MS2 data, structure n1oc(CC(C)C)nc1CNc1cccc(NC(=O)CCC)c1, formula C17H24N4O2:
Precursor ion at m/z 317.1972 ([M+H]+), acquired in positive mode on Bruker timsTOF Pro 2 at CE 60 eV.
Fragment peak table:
intense: 121.077 [C7H9N2+]; 93.058 [C6H7N+]; 94.065 [C6H8N+]; 92.050 [C6H6N+] | moderate: 146.072 [C8H8N3+]; 134.072 [C7H8N3+]; 77.039 [C6H5+]; 119.061 [C7H7N2+]; 104.050 [C7H6N+]; 122.061 [C7H8NO+]; 120.068 [C7H8N2+] | faint: 108.068 [C6H8N2+]; 80.050; 159.081; 188.119 [C11H14N3+]; 65.039
CCS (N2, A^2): 173.6
